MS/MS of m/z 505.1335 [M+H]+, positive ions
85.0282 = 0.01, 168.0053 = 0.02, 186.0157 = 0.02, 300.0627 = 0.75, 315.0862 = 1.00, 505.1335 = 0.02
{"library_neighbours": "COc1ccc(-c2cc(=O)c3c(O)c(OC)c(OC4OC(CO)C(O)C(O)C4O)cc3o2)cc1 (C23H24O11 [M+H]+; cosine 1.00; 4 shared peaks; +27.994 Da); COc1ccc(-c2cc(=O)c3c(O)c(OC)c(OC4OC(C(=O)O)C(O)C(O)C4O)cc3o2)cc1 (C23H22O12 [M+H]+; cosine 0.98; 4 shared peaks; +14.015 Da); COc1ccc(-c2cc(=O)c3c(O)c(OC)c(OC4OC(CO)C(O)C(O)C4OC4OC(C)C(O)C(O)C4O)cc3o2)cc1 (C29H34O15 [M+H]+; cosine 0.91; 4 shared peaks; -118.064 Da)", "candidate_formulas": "C14H27ClF5N6O2PS (-0.1 ppm), C24H24O12 (-1.1 ppm), C22H23F3O10 (+3.8 ppm); 264 CHNOPSFCl formulas within 5 ppm", "formula": "C24H24O12", "precursor_ion": "C24H25O12+", "class": "Phenylpropanoids and polyketides / Flavonoids", "np_class": "Shikimates and Phenylpropanoids > Flavonoids", "groups": "ester; phenol; alcohol; methoxy; glycoside; benzene ring", "name": "Comanthosid A", "smiles": "COC(=O)C1OC(Oc2cc3oc(-c4ccc(OC)cc4)cc(=O)c3c(O)c2OC)C(O)C(O)C1O", "reported_from": "Comanthosphace japonica", "instrument": "Orbitrap ID-X", "collision_energy": "stepped or merged NCE 20/30/60"}
